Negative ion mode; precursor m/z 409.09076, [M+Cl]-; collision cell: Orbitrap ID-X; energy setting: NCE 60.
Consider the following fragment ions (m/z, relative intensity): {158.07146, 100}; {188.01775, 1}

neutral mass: 374.1213
candidate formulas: C18H19FN4O2S (+0.2 ppm), C26H15FN2 (-1.5 ppm), C15H23ClF4N2S (+1.9 ppm), C13H19F5N4OS (+3.7 ppm); 57 CHNOPSFCl formulas within 5 ppm
formula: C18H19FN4O2S
groups: sulfonamide; benzene ring; pyridine; pyrazole; aryl fluoride
smiles: Cc1cc(F)ccc1S(=O)(=O)NCCn1nc(-c2cccnc2)cc1C
